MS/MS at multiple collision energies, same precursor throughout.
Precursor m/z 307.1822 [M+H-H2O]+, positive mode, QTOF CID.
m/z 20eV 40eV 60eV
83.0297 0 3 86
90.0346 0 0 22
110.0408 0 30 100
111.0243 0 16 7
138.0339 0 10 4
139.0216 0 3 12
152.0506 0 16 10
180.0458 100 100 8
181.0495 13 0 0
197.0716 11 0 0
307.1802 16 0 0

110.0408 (C6H5FN+) becomes the base peak at high energy, while 180.0458 (C9H7FNO2+) holds that role at low energy.
1. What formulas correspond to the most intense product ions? 197.0716 C9H10FN2O2+, 180.0458 C9H7FNO2+, 152.0506 C8H7FNO+, 110.0408 C6H5FN+
2. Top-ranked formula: C17H25FN2O3
3. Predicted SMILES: N(CC(C)(O)CCC(C)C)C(=O)c1cc(NC(C)=O)ccc1F
